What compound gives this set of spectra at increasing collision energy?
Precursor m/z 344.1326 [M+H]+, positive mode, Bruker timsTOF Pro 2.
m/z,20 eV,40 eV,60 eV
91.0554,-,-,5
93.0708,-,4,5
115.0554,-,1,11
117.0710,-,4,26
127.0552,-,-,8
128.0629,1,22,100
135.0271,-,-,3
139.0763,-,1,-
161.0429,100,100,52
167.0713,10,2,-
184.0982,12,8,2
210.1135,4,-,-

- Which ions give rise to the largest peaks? 184.0982 C9H14NO3+, 167.0713 C9H11O3+, 161.0429 C10H9S+
- What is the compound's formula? C19H21NO3S
- Can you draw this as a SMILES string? CC(NC(=O)C12CCC(C(=O)O)(CC1)C2)c1cc2ccccc2s1
